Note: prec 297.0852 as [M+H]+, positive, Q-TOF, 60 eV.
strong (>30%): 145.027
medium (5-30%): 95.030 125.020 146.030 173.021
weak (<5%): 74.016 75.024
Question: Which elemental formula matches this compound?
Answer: C14H11F3N2O2
Question: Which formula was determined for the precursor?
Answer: C14H12F3N2O2+
Question: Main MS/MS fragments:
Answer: 173.021 C8H4F3O+; 145.027 C7H4F3+; 125.020 C7H3F2+
Question: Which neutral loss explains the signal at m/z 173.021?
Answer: C6H8N2O
Question: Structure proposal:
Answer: Cn1cccc(NC(=O)c2ccccc2C(F)(F)F)c1=O
